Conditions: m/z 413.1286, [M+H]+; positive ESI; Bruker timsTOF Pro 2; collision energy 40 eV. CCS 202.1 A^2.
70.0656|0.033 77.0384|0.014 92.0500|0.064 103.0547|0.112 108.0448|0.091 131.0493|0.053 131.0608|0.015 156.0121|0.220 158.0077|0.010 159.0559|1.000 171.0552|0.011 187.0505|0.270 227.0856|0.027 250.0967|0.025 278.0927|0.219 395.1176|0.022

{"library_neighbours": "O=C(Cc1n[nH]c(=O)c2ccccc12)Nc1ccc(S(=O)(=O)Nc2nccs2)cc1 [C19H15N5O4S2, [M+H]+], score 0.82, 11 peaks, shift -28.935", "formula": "C20H20N4O4S", "fragments": "278.0927 C16H12N3O2+, 187.0505 C10H7N2O2+, 159.0559 C9H7N2O+, 156.0121 C6H6NO2S+, 92.0500 C6H6N+, 70.0656 C4H8N+", "diagnostic_ions": "70.0656 = pyrrolinium (proline/pyrrolidine immonium)", "smiles": "O=C(Cc1n[nH]c(=O)c2ccccc12)Nc1ccc(S(=O)(=O)N2CCCC2)cc1"}
